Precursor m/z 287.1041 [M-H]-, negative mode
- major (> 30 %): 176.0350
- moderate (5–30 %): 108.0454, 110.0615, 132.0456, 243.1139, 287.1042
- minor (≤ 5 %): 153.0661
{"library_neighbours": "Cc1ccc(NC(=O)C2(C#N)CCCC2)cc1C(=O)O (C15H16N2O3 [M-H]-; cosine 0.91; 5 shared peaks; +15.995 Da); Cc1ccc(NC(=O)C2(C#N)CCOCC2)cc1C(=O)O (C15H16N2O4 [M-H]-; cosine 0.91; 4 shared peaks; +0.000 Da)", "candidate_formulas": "C15H16N2O4 (+1.3 ppm), C10H19F3N2O2S (-1.9 ppm), C11H23F2O2PS (-3.7 ppm), C13H21FN2S2 (-5.7 ppm), C8H21FN4O2S2 (+8.3 ppm); 39 CHNOPSFCl formulas within 10 ppm", "formula": "C15H16N2O4", "precursor_ion": "C15H15N2O4-", "neutral_losses": "CO2 (carbon dioxide) to 243.1139", "groups": "carboxylic acid; amide; nitrile; benzene ring", "smiles": "C(=O)(NCc1cccc(C(=O)O)c1)C1(C#N)CCOCC1", "instrument": "Bruker timsTOF Pro 2", "collision_energy": "20/40/60 eV combined", "ccs": "174.2"}
